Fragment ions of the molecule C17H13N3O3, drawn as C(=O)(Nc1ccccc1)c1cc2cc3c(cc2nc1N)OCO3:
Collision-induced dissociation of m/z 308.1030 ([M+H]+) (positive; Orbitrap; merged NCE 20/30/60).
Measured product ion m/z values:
104.0490  4 C7H6N+, 157.0392  5 C9H5N2O+, 160.0389  91, 187.0499  5 C10H7N2O2+, 215.0451  100 C11H7N2O3+, 308.1029  48 C17H14N3O3+
